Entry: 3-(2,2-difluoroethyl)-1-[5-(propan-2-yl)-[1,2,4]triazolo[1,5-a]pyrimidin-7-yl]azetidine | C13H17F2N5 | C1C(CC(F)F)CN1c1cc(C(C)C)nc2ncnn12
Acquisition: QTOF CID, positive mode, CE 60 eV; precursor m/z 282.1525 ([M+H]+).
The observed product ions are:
[67.0551]=3 | [78.0344]=3 | [79.0299]=3 | [94.0533]=3 | [94.0658]=8 | [95.0361]=7 | [95.0608]=3 | [97.0511]=3 |
[105.0455]=5 | [120.0561]=14 | [121.0615]=21 | [132.0562]=5 | [133.0635]=3 | [147.0636]=34 | [148.0746]=18 | [162.0803]=4 |
[174.0779]=100 | [175.0852]=41 | [190.1093]=20 | [266.1218]=5
